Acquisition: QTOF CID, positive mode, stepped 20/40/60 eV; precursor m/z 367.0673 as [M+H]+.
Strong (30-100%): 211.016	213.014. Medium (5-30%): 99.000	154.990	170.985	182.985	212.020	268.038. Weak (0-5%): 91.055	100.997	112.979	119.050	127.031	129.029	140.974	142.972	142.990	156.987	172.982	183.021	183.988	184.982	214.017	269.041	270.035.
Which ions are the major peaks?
268.038 C12H11ClNO4+, 182.985 C8H4ClO3+
Based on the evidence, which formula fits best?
C14H14ClF3N2O4
Q: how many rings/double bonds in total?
7
Q: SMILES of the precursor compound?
O=C(CNC(=O)c1cc(Cl)c2c(c1)OCCCO2)NCC(F)(F)F
